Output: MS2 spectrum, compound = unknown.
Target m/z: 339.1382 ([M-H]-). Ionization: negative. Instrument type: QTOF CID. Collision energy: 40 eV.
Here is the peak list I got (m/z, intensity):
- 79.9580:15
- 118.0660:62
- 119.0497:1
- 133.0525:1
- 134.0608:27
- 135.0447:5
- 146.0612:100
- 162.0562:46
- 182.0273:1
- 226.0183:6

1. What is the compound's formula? C16H24N2O4S
2. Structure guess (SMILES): CN(C1CCCCC1)S(=O)(=O)Nc1cccc(CCC(=O)O)c1
3. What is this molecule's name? 3-(3-{[cyclohexyl(methyl)sulfamoyl]amino}phenyl)propanoic acid
